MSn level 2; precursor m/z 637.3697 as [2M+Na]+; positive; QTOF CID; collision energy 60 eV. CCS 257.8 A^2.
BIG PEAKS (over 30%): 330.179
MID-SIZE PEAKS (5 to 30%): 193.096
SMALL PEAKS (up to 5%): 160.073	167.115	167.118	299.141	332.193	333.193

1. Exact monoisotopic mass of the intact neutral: 307.1896
2. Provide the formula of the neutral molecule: C16H25N3O3
3. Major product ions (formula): 330.179 C16H25N3NaO3+; 193.096 C8H14N2NaO2+; 167.115 C7H16N2NaO+
4. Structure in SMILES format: CNC(=O)C(CC(C)C)NC(=O)NCc1ccccc1OC
